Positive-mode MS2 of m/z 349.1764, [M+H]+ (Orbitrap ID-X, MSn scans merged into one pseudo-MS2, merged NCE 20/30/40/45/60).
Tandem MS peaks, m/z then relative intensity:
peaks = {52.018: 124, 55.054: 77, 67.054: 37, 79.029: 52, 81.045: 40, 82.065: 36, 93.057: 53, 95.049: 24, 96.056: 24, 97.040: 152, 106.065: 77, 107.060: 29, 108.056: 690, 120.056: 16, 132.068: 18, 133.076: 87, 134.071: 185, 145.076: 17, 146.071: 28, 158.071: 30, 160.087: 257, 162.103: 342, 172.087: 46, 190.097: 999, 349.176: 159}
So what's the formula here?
C19H20N6O
Write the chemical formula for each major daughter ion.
190.097 C10H12N3O+; 162.103 C9H12N3+; 160.087 C9H10N3+; 134.071 C7H8N3+; 133.076 C8H9N2+; 108.056 C5H6N3+; 106.065 C7H8N+; 52.018 C3H2N+
Suggested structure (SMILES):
O=C(Nc1ccc(-c2cnc[nH]2)cc1)C1CCN(c2cnccn2)CC1
